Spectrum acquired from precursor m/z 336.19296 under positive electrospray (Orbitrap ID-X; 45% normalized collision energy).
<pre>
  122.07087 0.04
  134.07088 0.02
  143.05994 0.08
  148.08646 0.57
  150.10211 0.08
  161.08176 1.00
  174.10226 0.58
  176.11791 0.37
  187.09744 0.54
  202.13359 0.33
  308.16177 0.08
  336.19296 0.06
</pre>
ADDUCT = [M+H]+
CANDIDATE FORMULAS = C18H21N7 (-0.5 ppm), C20H24F3N (-1.2 ppm), C15H27F2N3OS (+4.2 ppm); 13 CHNOPSFCl formulas within 5 ppm
FORMULA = C18H21N7
PRECURSOR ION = C18H22N7+
SMILES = c1nc(C2CCC2)cc(N2CCN(c3ncnc4cc[nH]c34)CC2)n1
